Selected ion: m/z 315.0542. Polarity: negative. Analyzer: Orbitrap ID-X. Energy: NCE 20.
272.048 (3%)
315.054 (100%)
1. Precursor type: [M-H]-
2. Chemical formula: C16H13ClN2O3
3. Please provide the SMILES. O=C(Nc1ccc2c(c1)C(=O)NCCO2)c1cccc(Cl)c1
